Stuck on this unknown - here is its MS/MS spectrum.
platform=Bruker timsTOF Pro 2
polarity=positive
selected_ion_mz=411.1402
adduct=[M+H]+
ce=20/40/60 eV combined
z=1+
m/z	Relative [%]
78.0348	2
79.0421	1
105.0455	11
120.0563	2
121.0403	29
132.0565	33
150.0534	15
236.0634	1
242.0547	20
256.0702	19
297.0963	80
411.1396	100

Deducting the [M+H]+ adduct from the precursor gives 411.1402 - 1.0073 = 410.1329 Da.
formula_candidates=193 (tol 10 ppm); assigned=C17H17F3N6O3; error=+3.7 ppm; rdbe=11
Product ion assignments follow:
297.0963 C13H12F3N4O+, loss of C4H6N2O2
256.0702 C11H9F3N3O+, loss of C6H9N3O2
242.0547 C10H7F3N3O+, loss of C7H11N3O2
150.0534 C6H7F3N+, loss of C11H11N5O3
Fragment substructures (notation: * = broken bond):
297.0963 *CN1CCC(c2nc(-c3ccncc3)no2)(C(F)(F)F)C1
150.0534 *CN1CCC(*)(C(F)(F)F)C1
Annotation: C(OC)c1noc(CN2CCC(c3nc(-c4ccncc4)no3)(C(F)(F)F)C2)n1, C17H17F3N6O3
